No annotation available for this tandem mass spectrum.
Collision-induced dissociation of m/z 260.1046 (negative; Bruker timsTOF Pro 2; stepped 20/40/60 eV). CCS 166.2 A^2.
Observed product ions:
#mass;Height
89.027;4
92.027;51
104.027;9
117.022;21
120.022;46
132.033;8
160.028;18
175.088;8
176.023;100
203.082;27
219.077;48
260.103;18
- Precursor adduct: [M-H]-
- Report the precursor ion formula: C13H14N3O3-
- Which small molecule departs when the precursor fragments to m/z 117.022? C6H11N2O2
- Which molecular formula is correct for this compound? C13H15N3O3
- Which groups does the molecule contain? amide, benzene ring
- Name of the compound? N-(4-methyl-1,2,5-oxadiazol-3-yl)-4-propoxybenzamide
- SMILES: CCCOc1ccc(C(=O)Nc2nonc2C)cc1
